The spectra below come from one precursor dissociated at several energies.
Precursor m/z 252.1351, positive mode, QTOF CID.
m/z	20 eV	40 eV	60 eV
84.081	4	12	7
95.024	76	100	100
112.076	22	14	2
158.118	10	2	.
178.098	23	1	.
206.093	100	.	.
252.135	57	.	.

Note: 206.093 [C10H12N3O2+] is the top peak at low CE, replaced by 95.024 [C4H3N2O+] once the energy is high.
ADDUCT	[M+H]+
FORMULA	C12H17N3O3
NAME	ethyl 1-(1H-pyrazole-3-carbonyl)piperidine-3-carboxylate
SMILES	CCOC(=O)C1CCCN(C(=O)c2cc[nH]n2)C1
